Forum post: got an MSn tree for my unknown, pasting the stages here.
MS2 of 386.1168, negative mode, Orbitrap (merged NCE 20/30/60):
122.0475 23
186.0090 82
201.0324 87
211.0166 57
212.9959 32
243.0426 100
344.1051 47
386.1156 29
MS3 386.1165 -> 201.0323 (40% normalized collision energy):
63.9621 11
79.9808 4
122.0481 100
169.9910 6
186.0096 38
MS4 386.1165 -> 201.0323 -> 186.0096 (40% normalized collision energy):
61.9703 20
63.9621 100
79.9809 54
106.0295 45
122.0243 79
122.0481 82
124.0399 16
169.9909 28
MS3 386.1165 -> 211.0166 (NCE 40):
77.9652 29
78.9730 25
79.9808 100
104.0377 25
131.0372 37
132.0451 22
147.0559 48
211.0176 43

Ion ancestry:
C19H20N3O4S- -(C12H11NO)-> C7H9N2O3S- -(CH3)-> C6H6N2O3S-
1. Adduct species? [M-H]-
2. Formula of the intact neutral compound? C19H21N3O4S
3. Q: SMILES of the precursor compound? COc1ccc(S(=O)(=O)NCCc2c[nH]c3ccccc23)cc1NC(C)=O
